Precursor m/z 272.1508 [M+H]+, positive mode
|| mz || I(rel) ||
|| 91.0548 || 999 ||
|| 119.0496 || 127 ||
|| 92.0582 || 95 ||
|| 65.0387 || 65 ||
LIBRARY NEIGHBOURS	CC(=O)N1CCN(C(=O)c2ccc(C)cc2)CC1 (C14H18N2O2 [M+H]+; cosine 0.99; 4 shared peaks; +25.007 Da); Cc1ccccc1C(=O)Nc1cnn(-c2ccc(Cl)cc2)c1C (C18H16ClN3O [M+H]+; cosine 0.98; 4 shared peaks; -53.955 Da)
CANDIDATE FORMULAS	C14H17N5O (+0.8 ppm), C11H23F2NO2S (+6.5 ppm), C8H19F2N5O3 (-7.6 ppm), C8H22ClN5O3 (+8.9 ppm); 14 CHNOPSFCl formulas within 10 ppm
FORMULA	C14H17N5O
FRAGMENTS	119.0496 C8H7O+; 91.0548 C7H7+
SMILES	Cc1ccc(C(=O)NC(C)c2nnnn2C2CC2)cc1
INSTRUMENT	Bruker timsTOF Pro 2
COLLISION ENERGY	60 eV
CCS	165.1
